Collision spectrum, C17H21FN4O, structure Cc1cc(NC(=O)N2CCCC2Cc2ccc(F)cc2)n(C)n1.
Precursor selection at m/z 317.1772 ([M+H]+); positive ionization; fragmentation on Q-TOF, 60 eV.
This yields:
strong (>30%): 109.0452 [C7H6F+] 138.0668 [C6H8N3O+]
medium (5-30%): 69.0452 [C3H5N2+] 83.0269 110.0716 [C5H8N3+] 115.0551 135.0610 [C9H8F+] 146.0491
Ion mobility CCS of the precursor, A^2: 171.7
